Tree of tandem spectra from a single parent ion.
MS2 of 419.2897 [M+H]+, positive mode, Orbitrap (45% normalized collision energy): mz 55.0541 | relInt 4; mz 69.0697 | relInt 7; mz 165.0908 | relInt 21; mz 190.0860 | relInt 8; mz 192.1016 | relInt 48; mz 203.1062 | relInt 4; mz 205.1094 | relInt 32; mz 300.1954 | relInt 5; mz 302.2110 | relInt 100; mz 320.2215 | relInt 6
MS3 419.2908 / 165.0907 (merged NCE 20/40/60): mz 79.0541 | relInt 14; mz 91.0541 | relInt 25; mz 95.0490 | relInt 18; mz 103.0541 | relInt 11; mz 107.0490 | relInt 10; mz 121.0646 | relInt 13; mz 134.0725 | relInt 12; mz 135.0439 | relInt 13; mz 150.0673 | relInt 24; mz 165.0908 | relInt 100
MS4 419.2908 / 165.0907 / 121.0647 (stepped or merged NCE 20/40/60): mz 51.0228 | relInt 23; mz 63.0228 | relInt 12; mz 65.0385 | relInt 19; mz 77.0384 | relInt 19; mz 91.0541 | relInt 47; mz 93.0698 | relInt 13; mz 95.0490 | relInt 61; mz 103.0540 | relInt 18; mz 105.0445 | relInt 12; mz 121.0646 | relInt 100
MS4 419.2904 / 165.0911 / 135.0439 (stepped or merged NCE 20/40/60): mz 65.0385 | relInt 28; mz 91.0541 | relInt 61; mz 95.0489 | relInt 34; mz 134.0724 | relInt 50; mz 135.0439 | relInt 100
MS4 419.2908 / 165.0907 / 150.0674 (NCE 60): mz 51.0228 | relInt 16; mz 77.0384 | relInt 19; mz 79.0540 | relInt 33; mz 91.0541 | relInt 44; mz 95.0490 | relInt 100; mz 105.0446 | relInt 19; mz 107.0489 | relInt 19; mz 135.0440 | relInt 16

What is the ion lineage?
C24H39N2O4+, minus C14H26N2O2 gives C10H13O2+, minus C2H4O gives C8H9O+
C24H39N2O4+, minus C14H26N2O2 gives C10H13O2+, minus C2H6 gives C8H7O2+
C24H39N2O4+, minus C14H26N2O2 gives C10H13O2+, minus CH3 gives C9H10O2+
FORMULA	C24H38N2O4
CLASS	Organic acids and derivatives > Carboxylic acids and derivatives
SMILES	C1C(OC(=O)C(N)C(C)C)C(CC(C)C)CN2CCc3cc(OC)c(OC)cc3C12
NAME	Valbenazine
